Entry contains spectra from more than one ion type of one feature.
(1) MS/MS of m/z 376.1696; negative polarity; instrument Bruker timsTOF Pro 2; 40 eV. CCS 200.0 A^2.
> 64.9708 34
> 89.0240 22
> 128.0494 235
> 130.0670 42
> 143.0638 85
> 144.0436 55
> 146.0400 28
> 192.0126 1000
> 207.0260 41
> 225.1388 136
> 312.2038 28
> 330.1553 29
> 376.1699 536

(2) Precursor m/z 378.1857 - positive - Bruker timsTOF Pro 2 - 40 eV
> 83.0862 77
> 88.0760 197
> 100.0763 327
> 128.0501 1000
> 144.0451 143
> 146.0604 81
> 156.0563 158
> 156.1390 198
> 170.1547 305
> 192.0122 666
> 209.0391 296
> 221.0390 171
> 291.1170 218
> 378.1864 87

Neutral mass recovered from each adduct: 377.1769 from 376.1696 as [M-H]-, 377.1784 from 378.1857 as [M+H]+.
What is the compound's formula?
C19H27N3O3S
MS2 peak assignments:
from the [M+H]+ precursor, 291.1170 C15H19N2O2S+, 192.0122 C9H6NO2S+, 170.1547 C10H20NO+, 128.0501 C9H6N+, 100.0763 C5H10NO+
Give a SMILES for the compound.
CC(C)CC(CNS(=O)(=O)c1cccc2cnccc12)N1CCOCC1
Name:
N-[4-methyl-2-(morpholin-4-yl)pentyl]isoquinoline-5-sulfonamide
